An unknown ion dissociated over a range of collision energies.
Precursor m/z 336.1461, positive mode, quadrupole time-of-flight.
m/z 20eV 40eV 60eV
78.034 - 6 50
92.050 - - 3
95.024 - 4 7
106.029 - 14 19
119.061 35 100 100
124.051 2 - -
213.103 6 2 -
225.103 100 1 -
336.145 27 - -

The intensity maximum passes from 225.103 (C14H13N2O+) at low energy to 119.061 (C7H7N2+) at high energy.
1. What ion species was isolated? [M+H]+
2. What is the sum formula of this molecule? C18H17N5O2
3. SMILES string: CN(C(=O)c1ccncc1)c1ccc(CNC(=O)c2cc[nH]n2)cc1
